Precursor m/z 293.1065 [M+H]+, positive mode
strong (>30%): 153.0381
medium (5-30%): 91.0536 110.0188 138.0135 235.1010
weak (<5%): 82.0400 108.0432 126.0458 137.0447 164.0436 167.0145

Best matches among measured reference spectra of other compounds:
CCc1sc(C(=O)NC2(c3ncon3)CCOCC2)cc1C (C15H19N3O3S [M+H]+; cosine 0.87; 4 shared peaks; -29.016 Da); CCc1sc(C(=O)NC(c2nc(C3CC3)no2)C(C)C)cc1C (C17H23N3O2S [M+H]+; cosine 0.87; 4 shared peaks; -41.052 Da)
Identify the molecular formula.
C13H16N4O2S
Give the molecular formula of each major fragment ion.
235.1010 C11H15N4S+, 153.0381 C8H9OS+, 110.0188 C6H6S+
Structural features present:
amide, thiophene, pyrazole
Annotation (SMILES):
Cc1cc(C(=O)Nc2cnn(CC(N)=O)c2)sc1CC
What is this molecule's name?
N-[1-(carbamoylmethyl)-1H-pyrazol-4-yl]-5-ethyl-4-methylthiophene-2-carboxamide
Instrument:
Bruker timsTOF Pro 2
Which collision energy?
40 eV
CCS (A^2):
250.9
